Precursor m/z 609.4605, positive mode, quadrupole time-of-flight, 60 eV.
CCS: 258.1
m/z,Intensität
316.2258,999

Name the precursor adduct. [2M+Na]+. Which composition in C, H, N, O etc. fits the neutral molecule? C18H31NO2. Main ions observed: 316.2258 C18H31NNaO2+.
